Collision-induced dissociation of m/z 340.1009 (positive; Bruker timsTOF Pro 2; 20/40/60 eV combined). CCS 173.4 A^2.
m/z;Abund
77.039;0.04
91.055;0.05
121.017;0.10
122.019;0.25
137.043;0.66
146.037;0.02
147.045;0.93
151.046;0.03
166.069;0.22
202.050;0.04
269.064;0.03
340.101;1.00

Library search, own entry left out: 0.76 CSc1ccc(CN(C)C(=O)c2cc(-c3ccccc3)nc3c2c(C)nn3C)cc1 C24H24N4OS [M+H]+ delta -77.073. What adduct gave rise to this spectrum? [M+H]+. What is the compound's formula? C19H17NO3S. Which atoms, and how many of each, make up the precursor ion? C19H18NO3S+. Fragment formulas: 147.045 C9H7O2+, 137.043 C8H9S+, 122.019 C7H6S+. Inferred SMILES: CSc1ccc(CN(C)C(=O)c2cc(=O)c3ccccc3o2)cc1.
